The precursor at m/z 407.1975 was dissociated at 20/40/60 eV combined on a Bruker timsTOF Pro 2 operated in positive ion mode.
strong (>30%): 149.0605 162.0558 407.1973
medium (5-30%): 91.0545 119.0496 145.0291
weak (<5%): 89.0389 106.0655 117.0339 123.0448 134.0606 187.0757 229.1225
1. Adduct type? [M+H]+
2. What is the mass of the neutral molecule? 406.1893
3. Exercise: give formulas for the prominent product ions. 162.0558 C9H8NO2+; 149.0605 C9H9O2+; 145.0291 C9H5O2+; 134.0606 C8H8NO+; 119.0496 C8H7O+; 117.0339 C8H5O+; 91.0545 C7H7+; 89.0389 C7H5+
4. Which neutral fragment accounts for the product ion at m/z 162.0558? C15H19NO2
5. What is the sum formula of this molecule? C24H26N2O4
6. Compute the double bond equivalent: 13
7. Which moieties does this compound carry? amide; benzene ring
8. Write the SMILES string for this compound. NC(=O)Cc1ccc(C(=O)N2Cc3cc4c(cc3C3(CCCC3)C2)OCCO4)cc1
